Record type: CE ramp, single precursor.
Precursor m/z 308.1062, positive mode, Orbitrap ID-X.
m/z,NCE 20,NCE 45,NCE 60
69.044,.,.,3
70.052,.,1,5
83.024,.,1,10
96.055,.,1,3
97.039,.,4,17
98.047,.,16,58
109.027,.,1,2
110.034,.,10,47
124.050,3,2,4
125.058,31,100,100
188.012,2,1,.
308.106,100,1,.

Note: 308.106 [C14H18N3O3S+] is the top peak at low CE, replaced by 125.058 [C5H7N3O+] once the energy is high.
ADDUCT: [M+H]+
FRAGMENTS: 125.058 C5H7N3O+, 110.034 C4H4N3O+, 97.039 C4H5N2O+
FORMULA: C14H17N3O3S
SMILES: COc1ncc(NS(=O)(=O)c2c(C)cc(C)cc2C)cn1
